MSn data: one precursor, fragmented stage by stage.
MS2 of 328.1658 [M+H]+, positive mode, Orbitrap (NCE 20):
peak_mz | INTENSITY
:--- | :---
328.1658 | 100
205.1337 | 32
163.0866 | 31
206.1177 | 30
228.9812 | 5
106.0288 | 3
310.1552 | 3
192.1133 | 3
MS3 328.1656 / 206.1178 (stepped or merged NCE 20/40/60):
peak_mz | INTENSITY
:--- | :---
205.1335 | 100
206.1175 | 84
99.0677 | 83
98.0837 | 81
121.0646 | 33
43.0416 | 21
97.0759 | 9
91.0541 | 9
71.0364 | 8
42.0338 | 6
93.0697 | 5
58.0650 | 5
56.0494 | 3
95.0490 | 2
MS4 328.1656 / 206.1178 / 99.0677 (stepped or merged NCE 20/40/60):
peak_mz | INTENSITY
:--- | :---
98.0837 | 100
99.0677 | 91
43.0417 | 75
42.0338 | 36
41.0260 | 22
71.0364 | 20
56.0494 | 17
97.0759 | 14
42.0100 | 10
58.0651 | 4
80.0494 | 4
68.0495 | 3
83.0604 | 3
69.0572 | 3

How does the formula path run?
C18H22N3O3+, minus C6H6N2O gives C12H16NO2+, minus C7H7O gives C5H9NO+
Formula: C18H21N3O3
Smiles: Cc1ccc(OCC(=O)NCCCNC(=O)c2cccnc2)cc1
